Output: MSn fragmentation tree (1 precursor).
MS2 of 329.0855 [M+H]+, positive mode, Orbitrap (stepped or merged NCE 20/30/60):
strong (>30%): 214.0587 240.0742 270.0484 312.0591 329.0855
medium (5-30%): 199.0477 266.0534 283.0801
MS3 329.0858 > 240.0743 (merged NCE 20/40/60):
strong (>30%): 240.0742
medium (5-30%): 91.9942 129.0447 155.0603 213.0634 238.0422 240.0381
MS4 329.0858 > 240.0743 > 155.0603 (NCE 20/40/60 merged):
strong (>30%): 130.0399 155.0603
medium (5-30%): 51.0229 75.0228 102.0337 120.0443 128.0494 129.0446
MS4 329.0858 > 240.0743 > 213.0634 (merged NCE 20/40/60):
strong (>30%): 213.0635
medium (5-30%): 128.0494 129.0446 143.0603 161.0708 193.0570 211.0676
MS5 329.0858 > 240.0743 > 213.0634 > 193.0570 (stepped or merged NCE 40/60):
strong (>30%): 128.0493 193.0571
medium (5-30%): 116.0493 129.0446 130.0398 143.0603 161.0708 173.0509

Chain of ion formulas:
C13H12F3N4O3+ -(C2H3NO3)-> C11H9F3N3+ -(CHN)-> C10H8F3N2+ -(FH)-> C10H7F2N2+
1. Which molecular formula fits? C13H11F3N4O3
2. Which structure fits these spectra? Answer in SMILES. NC(=O)CC(Nc1nc(C(F)(F)F)nc2ccccc12)C(=O)O
